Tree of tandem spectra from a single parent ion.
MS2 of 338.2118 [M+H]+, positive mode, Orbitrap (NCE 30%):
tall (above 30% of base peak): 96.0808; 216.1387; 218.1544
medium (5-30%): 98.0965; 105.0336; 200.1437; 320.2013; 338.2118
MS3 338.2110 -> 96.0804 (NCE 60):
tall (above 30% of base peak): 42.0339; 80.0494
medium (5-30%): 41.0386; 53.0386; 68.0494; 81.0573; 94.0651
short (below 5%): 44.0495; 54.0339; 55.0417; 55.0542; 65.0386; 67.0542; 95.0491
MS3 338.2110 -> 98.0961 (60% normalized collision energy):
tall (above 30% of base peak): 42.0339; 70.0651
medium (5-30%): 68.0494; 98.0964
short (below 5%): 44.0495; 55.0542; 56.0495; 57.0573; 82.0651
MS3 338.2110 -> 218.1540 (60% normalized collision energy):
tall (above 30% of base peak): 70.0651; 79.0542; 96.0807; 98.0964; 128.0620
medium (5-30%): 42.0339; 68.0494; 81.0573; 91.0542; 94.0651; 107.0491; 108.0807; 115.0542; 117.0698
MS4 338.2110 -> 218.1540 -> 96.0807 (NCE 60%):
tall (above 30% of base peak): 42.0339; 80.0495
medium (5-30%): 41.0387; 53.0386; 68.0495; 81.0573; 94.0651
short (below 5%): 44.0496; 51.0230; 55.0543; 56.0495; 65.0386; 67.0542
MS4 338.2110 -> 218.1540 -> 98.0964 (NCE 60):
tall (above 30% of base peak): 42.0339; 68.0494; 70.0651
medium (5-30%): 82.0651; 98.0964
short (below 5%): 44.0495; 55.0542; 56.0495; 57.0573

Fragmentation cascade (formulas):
C22H28NO2+ -(C16H18O2)-> C6H10N+
C22H28NO2+ -(C16H16O2)-> C6H12N+
C22H28NO2+ -(C8H8O)-> C14H20NO+ -(C8H10O)-> C6H10N+
C22H28NO2+ -(C8H8O)-> C14H20NO+ -(C8H8O)-> C6H12N+
FORMULA	C22H27NO2
CLASS	Carbonyl compounds
SMILES	CN1C(CC(=O)c2ccccc2)CCCC1CC(O)c1ccccc1
NAME	lobeline
MAIN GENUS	Lobelia
